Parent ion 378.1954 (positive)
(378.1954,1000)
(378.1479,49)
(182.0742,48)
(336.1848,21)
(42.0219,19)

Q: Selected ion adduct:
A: [M+H]+
Q: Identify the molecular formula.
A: C18H27N5O2S
Q: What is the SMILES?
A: CC(=O)N1CCN(CC#CCOC2CCN(c3nc(C)ns3)CC2)CC1
Q: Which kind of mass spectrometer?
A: Orbitrap ID-X
Q: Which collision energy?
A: NCE 20
